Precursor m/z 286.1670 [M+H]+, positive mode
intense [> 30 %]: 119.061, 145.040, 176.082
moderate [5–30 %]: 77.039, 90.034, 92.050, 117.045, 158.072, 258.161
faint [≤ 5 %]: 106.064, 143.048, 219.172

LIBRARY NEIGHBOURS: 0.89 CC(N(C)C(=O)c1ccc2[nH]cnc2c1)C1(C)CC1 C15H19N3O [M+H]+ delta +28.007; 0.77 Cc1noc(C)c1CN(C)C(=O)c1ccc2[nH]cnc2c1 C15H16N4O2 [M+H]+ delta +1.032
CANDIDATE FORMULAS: C12H20FN5O2 (-1.3 ppm), C7H21ClFN9 (+1.7 ppm), C15H19N5O (+2.7 ppm), C11H24FNO6 (+3.4 ppm), C9H21F2N5O3 (-5.3 ppm); 14 CHNOPSFCl formulas within 10 ppm
FORMULA: C15H19N5O
PRECURSOR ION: C15H20N5O+
FRAGMENTS: 92.050 C6H6N+; 77.039 C6H5+
DIAGNOSTIC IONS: 77.039 = phenyl
SMILES: CN(C(=O)c1cccc(-n2cnnn2)c1)C1CCCCC1
INSTRUMENT: Bruker timsTOF Pro 2
COLLISION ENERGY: stepped 20/40/60 eV
CCS: 243.8
